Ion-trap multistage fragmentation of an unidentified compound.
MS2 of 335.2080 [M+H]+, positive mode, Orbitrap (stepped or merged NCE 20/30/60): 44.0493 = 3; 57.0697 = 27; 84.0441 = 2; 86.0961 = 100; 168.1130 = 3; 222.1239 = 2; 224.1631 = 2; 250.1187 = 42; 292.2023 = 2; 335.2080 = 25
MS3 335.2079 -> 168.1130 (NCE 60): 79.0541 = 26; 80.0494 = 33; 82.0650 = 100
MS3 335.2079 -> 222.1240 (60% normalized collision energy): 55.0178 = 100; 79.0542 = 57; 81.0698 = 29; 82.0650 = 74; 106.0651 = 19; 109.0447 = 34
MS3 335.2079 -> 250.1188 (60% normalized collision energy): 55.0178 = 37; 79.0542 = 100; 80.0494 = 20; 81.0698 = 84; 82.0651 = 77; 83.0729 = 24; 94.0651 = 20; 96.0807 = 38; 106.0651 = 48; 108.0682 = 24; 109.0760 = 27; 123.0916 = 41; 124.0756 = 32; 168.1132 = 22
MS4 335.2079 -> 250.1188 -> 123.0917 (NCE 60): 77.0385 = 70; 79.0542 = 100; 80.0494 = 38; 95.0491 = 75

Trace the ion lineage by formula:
C17H27N4O3+ -(C9H13NO2)-> C8H14N3O+
C17H27N4O3+ -(C6H11NO)-> C11H16N3O2+
C17H27N4O3+ -(C5H11N)-> C12H16N3O3+ -(C5H5NO3)-> C7H11N2+
What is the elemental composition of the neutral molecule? C17H26N4O3. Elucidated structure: C1C(=O)N(CC(C)C)CC1C(=O)N1CCC(Cc2ncon2)CC1.
